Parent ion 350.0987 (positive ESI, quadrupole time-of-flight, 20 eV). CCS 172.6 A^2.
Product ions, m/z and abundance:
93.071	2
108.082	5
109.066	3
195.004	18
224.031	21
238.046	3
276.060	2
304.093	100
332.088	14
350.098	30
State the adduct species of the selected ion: [M+H]+
Which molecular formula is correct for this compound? C13H17F2N3O4S
Putative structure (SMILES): C12(CCN(S(=O)(=O)c3cnn(CC(F)F)c3)CC1)CC2C(=O)O
